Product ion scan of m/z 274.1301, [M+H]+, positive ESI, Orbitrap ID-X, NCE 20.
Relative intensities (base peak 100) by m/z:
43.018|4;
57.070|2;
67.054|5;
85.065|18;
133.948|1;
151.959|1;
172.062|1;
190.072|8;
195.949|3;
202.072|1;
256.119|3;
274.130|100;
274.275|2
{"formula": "C13H15N5O2", "smiles": "O=C(Nc1cnn(CC2CCCO2)c1)c1cnccn1"}
